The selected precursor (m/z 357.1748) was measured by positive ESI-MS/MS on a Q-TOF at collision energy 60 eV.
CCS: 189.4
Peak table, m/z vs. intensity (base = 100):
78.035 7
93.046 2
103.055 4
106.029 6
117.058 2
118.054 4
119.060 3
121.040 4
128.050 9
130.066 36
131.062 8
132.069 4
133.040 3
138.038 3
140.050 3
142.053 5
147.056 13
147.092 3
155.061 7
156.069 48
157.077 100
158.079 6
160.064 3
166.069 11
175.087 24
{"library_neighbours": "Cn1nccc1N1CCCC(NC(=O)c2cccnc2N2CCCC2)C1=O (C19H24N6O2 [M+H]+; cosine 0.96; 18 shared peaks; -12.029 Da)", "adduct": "[M+H]+", "formula": "C19H24N4OS", "smiles": "n1c(CCNC(=O)c2cccnc2N2CCCC2)sc2c1CCCC2"}
